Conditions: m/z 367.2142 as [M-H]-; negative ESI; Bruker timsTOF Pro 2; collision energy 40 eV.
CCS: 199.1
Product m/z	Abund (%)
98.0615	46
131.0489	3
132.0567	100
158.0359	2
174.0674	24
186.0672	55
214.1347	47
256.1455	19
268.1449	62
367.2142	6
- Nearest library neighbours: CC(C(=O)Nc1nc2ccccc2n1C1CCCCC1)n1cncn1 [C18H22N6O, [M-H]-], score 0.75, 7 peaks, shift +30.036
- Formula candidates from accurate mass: C21H28N4O2 (+0.7 ppm), C18H37FO2S2 (-1.2 ppm), C18H32ClF3N2 (+2.3 ppm); 39 CHNOPSFCl formulas within 10 ppm
- So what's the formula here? C21H28N4O2
- Functional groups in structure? amide; benzene ring; imidazole
- Molecular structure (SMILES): CC1CC1C(=O)NCCC(=O)Nc1nc2ccccc2n1C1CCCCC1
